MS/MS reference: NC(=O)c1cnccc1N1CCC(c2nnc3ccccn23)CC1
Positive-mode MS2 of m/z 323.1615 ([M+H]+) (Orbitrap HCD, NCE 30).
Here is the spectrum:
Dominant (>30%): m/z 187.0864 [C11H11N2O+] 306.1347 [C17H16N5O+]
Intermediate (5-30%): m/z 172.0868 [C10H10N3+] 288.1242 [C17H14N5+] 323.1610 [C17H19N6O+]
Minor (<5%): m/z 169.0759 [C11H9N2+]
